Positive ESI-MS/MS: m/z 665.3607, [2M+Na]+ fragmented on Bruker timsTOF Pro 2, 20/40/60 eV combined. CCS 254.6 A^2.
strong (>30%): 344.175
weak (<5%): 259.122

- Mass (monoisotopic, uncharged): 321.1853
- Identify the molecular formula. C17H24FN3O2
- SMILES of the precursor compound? CC(C)NC(=O)N1CCCC(C(=O)NCc2ccccc2F)C1
